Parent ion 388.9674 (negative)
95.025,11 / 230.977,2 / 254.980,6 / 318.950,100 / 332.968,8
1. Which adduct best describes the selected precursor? [M-H]-
2. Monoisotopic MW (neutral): 389.9745
3. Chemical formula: C16H8Cl2N4O2S
4. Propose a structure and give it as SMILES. c12cc(-c3ccc(Cl)cc3Cl)sc1c(=O)[nH]c(-c1ccc(O)nn1)n2
5. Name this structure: 6-(2,4-dichlorophenyl)-2-(6-hydroxypyridazin-3-yl)-3H,4H-thieno[3,2-d]pyrimidin-4-one
6. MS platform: Bruker timsTOF Pro 2
7. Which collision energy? 60 eV
8. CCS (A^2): 190.9
